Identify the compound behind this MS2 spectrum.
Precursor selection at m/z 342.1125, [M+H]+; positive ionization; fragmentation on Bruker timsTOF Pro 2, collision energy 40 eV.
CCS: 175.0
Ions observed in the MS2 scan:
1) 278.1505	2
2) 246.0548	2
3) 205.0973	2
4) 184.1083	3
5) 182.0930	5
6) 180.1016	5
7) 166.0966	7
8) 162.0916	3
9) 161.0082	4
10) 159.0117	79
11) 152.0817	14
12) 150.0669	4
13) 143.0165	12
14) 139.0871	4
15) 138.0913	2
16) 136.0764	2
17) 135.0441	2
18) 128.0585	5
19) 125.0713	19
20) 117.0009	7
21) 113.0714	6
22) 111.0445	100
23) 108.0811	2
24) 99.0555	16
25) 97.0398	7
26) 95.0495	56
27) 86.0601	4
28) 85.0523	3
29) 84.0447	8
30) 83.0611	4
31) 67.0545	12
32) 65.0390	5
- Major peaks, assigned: 159.0117 C6H7O3S+; 152.0817 C7H10N3O+; 143.0165 C6H7O2S+; 125.0713 C6H9N2O+; 99.0555 C4H7N2O+; 95.0495 C6H7O+; 84.0447 C4H6NO+; 67.0545 C5H7+
- Neutral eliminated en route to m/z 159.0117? C8H13N3O2
- Formula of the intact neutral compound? C14H19N3O5S
- Which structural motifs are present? sulfonamide; morpholine; furan
- Structural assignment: CCc1nnc(C2CN(S(=O)(=O)c3cc(C)oc3C)CCO2)o1
- Which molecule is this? 4-[(2,5-dimethylfuran-3-yl)sulfonyl]-2-(5-ethyl-1,3,4-oxadiazol-2-yl)morpholine
